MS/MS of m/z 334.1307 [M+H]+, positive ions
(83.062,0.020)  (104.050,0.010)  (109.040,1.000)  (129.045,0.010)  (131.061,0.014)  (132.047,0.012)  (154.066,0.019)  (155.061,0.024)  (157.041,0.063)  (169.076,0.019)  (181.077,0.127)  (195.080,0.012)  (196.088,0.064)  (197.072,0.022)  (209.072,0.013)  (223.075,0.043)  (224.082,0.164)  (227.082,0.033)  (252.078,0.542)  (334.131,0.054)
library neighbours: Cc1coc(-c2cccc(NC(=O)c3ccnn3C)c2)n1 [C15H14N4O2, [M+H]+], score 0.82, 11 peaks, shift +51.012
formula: C18H15N5O2
fragments: 252.078 C14H10N3O2+; 224.082 C13H10N3O+; 196.088 C12H10N3+; 181.077 C12H9N2+; 109.040 C5H5N2O+
smiles: Cn1nccc1C(=O)Nc1cc(-c2ccoc2)nn1-c1ccccc1
instrument: Bruker timsTOF Pro 2
collision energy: 40 eV
ccs: 182.7
